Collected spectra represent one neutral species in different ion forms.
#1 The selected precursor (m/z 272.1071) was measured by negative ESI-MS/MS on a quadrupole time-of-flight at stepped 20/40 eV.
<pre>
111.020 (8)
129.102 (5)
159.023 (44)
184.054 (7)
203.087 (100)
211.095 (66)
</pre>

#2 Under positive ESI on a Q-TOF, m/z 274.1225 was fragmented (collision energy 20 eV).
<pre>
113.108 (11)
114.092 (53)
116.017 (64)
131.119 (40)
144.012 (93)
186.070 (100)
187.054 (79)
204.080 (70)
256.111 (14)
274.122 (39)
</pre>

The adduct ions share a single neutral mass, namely 273.1144 from 272.1071 as [M-H]-; 273.1152 from 274.1225 as [M+H]+.
Write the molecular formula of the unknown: C11H19N3O3S. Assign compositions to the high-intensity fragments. from the [M-H]- precursor, 211.095 C9H13N3O3-; 184.054 C7H10N3OS-; 159.023 C5H7N2O2S-; 129.102 C6H13N2O-; 111.020 C4H3N2O2-. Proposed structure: CC(C)C(=O)NCCNC(=O)CN1CSCC1=O. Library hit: 2-methyl-N-{2-[2-(4-oxo-1,3-thiazolidin-3-yl)acetamido]ethyl}propanamide.
